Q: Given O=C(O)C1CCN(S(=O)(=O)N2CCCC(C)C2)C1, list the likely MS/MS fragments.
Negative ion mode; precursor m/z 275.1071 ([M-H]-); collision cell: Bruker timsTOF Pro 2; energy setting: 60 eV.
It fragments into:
peak,mz,rel. int.,ion
1,177.0796,7,
2,177.0706,25,C6H13N2O2S-
3,162.0705,3,
4,162.0588,13,C6H12NO2S-
5,94.9914,5,H3N2O2S-
6,91.9816,67,CH2NO2S-
7,78.9739,100,HNO2S-
8,77.9654,21,NO2S-
9,64.9708,74,HO2S-
10,63.9636,65,O2S-
CCS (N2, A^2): 160.1
